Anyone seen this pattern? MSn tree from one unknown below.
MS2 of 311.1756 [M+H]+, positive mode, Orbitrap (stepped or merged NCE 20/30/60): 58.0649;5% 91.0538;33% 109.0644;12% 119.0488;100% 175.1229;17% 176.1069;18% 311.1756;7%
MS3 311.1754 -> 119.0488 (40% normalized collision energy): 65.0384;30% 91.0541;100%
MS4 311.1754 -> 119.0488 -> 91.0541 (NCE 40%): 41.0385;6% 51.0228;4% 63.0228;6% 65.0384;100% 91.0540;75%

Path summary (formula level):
C19H23N2O2+ -(C11H16N2O)-> C8H7O+ -(CO)-> C7H7+
1. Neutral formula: C19H22N2O2
2. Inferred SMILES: Cc1ccccc1C(=O)NCC(C)NC(=O)c1ccccc1C
